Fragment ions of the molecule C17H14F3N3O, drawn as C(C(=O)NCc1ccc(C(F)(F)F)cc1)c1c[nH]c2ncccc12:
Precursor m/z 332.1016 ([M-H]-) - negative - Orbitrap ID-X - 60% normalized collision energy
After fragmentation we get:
41.9979:3 117.0448:41 129.0448:100 131.0604:75 145.0258:67 147.0552:11 173.0343:6 189.0153:3
